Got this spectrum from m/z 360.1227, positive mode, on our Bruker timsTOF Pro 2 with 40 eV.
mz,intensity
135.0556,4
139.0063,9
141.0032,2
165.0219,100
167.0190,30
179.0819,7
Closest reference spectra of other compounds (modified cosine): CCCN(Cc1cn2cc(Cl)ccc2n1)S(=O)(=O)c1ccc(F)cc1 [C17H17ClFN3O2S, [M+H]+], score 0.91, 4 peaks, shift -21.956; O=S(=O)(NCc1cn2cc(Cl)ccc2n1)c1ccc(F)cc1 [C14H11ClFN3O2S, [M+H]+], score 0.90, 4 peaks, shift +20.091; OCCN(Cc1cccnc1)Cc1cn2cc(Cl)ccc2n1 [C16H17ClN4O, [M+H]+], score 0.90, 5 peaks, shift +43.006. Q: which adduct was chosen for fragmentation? [M+H]+. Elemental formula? C17H18ClN5O2. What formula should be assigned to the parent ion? C17H19ClN5O2+. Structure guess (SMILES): CC1Cc2c(C(=O)NCc3cn4cc(Cl)ccc4n3)n[nH]c2C(C)O1.
